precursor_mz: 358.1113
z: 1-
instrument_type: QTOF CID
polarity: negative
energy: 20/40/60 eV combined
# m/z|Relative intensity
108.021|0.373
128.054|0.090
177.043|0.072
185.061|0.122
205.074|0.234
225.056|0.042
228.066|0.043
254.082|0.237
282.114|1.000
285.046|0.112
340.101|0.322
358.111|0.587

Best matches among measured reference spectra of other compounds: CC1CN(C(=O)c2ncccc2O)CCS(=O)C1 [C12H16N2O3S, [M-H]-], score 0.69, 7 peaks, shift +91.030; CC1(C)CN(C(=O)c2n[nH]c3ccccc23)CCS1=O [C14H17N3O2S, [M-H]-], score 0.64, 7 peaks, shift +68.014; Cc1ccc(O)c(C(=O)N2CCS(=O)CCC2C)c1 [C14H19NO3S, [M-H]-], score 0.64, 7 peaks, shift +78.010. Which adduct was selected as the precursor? [M-H]-. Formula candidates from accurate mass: C19H21NO4S (-1.5 ppm), C12H27ClN3O3PS (-3.8 ppm), C16H23Cl2N3O2 (+5.1 ppm); 84 CHNOPSFCl formulas within 10 ppm. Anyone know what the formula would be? C19H21NO4S. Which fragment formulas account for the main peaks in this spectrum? 340.101 C19H18NO3S-; 285.046 C15H11NO3S-; 282.114 C17H16NO3-; 254.082 C15H12NO3-; 205.074 C11H11NO3-; 185.061 C12H9O2-; 128.054 C6H10NS-; 108.021 C6H4O2-. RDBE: 10. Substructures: amide; phenol; benzene ring. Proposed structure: CC1(C)CN(C(=O)c2cc(Oc3ccccc3)ccc2O)CCS1=O.
